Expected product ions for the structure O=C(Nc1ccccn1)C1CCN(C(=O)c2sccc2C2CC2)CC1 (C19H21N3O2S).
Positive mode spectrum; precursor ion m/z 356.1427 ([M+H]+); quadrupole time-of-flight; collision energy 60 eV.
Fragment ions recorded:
over 30%: 79.054 [C6H7+], 123.027 [C7H7S+]
5 to 30%: 77.039 [C6H5+], 125.023
up to 5%: 97.011 [C5H5S+], 151.022 [C8H7OS+]
CCS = 179.3
